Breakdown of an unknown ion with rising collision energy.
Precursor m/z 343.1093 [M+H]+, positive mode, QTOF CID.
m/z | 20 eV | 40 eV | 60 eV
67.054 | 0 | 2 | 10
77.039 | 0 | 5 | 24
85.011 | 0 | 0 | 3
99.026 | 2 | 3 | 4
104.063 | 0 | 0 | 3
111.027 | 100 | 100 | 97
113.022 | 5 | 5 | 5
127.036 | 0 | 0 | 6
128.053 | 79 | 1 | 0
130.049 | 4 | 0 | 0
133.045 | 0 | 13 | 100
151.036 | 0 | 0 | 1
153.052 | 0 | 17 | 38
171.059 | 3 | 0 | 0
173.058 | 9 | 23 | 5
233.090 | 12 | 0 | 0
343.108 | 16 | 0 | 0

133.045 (C9H6F+) becomes the base peak at high energy, while 111.027 (C6H7S+) holds that role at low energy.
Elemental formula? C16H17F3N2OS. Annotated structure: CC(NC(=O)NCCc1cccs1)c1cccc(C(F)(F)F)c1.
